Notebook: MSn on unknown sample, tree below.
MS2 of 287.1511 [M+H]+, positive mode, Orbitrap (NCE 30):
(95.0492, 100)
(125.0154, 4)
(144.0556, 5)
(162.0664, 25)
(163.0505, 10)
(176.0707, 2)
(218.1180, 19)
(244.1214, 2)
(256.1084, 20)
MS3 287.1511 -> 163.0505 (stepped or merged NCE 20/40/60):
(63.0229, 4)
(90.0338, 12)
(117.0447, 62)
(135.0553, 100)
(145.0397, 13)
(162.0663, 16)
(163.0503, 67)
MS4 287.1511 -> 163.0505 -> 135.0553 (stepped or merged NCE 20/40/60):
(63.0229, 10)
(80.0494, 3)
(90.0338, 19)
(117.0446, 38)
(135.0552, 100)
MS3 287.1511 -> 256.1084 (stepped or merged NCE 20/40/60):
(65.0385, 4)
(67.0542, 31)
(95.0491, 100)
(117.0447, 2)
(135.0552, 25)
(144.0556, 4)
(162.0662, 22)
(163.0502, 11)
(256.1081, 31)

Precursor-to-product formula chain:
C15H19N4O2+ -(CH5N)-> C14H14N3O2+
FORMULA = C15H18N4O2
SMILES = CNC(=O)C1CCCC1NC(=O)c1ccc2[nH]ccc2n1
